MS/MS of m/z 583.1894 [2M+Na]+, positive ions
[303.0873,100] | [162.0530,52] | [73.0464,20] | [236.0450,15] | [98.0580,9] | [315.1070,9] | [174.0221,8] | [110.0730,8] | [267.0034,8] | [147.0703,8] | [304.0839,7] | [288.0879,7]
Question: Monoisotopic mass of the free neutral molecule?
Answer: 280.0994
Question: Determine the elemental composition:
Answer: C12H16N4O2S
Question: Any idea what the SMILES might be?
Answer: O=C(CCN1CCCC1=O)Nc1nc(C2CC2)ns1
Question: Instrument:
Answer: Bruker timsTOF Pro 2
Question: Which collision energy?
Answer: 60 eV
Question: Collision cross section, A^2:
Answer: 221.1
